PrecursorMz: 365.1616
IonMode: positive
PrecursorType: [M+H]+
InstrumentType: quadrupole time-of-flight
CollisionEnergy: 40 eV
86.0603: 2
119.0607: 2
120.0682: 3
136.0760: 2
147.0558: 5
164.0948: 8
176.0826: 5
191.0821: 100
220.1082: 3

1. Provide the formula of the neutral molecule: C20H20N4O3
2. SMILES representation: c1c(CNC(=O)c2ccc(N3CCOCC3)nc2)noc1-c1ccccc1
